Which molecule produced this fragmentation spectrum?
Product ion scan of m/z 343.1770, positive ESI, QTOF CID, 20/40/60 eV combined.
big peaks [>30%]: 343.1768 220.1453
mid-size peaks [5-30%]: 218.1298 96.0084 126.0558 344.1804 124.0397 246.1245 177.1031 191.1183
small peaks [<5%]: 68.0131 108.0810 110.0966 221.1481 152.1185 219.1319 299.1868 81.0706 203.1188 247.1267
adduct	[M+H]+
formula	C18H22N4O3
smiles	CCc1nocc1C(=O)N1CC2CCCC2(c2nnc(C3CC3)o2)C1
